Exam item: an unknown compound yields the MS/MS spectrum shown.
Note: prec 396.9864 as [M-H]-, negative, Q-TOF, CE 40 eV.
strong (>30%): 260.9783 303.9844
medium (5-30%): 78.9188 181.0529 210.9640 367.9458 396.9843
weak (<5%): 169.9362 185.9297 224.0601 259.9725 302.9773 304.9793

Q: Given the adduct [M-H]-, what is the neutral mass? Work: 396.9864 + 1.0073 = 397.9937 Da.
Allowing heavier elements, C15H15BrN2O4S fits at +0.2 ppm (RDBE 9).
Breaking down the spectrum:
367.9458 C13H9BrN2O4S-, loss of C2H5
78.9188 Br-, loss of C15H14N2O4S; bromide
Annotated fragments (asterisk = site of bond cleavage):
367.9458 *Oc1cc(S(=O)(=O)Nc2ccccc2C(N)=O)ccc1Br
In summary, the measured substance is CCOc1cc(S(=O)(=O)Nc2ccccc2C(N)=O)ccc1Br, of composition C15H15BrN2O4S.
